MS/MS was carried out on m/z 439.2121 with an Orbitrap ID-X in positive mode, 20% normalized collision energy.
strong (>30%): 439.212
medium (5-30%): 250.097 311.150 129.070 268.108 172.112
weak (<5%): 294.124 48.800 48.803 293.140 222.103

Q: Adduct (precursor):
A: [M+H]+
Q: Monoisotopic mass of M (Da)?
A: 438.2056
Q: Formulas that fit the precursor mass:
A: C27H34OS2 (-0.6 ppm), C14H33F2N4O7P (-1.5 ppm), C27H26N4O2 (-1.7 ppm), C13H33Cl2FN8O3 (+2.6 ppm), C16H28F6N4O3 (-4.0 ppm); 75 CHNOPSFCl formulas within 5 ppm
Q: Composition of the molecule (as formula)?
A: C27H26N4O2
Q: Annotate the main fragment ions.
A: 311.150 C17H19N4O2+, 250.097 C15H12N3O+, 129.070 C10H9+
Q: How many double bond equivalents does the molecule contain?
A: 17
Q: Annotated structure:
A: Cc1nn(C)c2nc(-c3ccccc3)cc(C(=O)N3CCOC4(CCc5ccccc54)C3)c12
